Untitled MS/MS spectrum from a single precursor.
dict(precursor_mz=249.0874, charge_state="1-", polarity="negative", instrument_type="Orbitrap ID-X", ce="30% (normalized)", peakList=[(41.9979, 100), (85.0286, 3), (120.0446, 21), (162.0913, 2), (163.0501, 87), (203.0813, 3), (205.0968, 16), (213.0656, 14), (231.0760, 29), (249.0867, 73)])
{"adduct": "[M-H]-", "neutral_mass": "250.0954", "precursor_ion": "C12H13N2O4-", "fragments": "231.0760 C12H11N2O3-; 213.0656 C12H9N2O2-; 205.0968 C11H13N2O2-; 203.0813 C11H11N2O2-; 163.0501 C8H7N2O2-; 120.0446 C7H6NO-; 41.9979 CNO-", "neutral_losses": "H2O (water) to 231.0760; H4O2 (two waters) to 213.0656; CO2 (carbon dioxide) to 205.0968; CH2O2 (formic acid (or H2O + CO)) to 203.0813", "diagnostic_ions": "41.9979 = cyanate", "formula": "C12H14N2O4", "rdbe": "7", "groups": "carboxylic acid, amide, benzene ring", "smiles": "NC(=O)c1cccc(C(=O)NCCCC(=O)O)c1"}
